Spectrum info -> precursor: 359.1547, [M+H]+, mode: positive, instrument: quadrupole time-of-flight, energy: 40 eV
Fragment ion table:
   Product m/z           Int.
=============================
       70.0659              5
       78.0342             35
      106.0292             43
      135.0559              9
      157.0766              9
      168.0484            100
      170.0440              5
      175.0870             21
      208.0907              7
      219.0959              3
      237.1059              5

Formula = C18H22N4O2S
Smiles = CC(C)(C)c1nc(C(=O)NC2CCN(C(=O)c3ccccn3)C2)cs1
